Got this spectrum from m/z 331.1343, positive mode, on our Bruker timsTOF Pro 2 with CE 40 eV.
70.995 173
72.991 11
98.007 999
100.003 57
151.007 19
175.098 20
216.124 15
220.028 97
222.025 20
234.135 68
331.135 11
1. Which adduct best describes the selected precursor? [M+H]+
2. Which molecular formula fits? C15H18N6OS
3. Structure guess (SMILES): CN(Cc1cscn1)C(=O)c1cc(C(C)(C)C)n2ncnc2n1
